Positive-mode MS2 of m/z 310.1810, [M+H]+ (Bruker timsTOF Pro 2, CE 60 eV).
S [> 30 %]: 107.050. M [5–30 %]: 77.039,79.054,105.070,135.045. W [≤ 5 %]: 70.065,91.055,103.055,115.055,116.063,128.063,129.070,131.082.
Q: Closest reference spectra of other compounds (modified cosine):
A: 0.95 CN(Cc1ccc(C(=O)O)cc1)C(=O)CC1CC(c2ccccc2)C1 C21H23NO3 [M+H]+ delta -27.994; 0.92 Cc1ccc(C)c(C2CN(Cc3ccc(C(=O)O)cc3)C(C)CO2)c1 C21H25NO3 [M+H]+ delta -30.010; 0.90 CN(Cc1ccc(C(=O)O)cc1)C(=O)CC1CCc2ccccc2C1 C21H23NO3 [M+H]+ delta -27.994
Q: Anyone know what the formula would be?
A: C20H23NO2
Q: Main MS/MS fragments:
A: 135.045 C8H7O2+, 107.050 C7H7O+, 105.070 C8H9+, 79.054 C6H7+, 77.039 C6H5+
Q: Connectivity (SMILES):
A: Cc1ccc(CC2CCCN2Cc2ccc(C(=O)O)cc2)cc1
Q: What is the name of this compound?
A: 4-({2-[(4-methylphenyl)methyl]pyrrolidin-1-yl}methyl)benzoic acid
